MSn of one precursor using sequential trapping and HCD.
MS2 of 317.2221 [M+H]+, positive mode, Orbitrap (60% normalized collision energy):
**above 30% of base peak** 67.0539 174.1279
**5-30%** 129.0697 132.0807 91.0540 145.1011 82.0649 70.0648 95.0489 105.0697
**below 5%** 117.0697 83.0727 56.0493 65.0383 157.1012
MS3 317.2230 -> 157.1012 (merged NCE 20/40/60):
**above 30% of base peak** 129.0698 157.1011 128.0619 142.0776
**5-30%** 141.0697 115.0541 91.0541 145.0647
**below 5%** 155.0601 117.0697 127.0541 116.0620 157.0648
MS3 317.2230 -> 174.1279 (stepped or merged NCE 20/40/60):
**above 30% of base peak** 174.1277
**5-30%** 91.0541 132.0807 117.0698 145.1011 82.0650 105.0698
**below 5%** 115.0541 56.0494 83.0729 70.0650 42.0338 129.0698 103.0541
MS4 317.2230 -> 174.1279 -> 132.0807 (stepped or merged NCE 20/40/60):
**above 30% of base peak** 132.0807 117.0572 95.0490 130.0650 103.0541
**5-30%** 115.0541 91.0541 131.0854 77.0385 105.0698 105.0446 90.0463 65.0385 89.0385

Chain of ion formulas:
C19H29N2O2+ -(C7H16N2O2)-> C12H13+
C19H29N2O2+ -(C7H13NO2)-> C12H16N+ -(C3H6)-> C9H10N+
{"formula": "C19H28N2O2", "smiles": "COC1CCCC1C(=O)N1CCC(CN)(c2ccccc2)CC1"}
